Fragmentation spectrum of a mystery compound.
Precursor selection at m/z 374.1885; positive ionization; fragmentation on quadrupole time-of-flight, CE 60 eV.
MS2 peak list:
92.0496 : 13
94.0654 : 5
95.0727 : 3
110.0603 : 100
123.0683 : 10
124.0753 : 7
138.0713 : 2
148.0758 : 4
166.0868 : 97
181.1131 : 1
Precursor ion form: [M+H]+. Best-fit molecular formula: C20H24FN3O3. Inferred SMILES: Cc1ccn(CC(C)(O)C(=O)N2CCN(c3ccccc3F)CC2)c(=O)c1. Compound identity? 1-{3-[4-(2-fluorophenyl)piperazin-1-yl]-2-hydroxy-2-methyl-3-oxopropyl}-4-methyl-1,2-dihydropyridin-2-one.
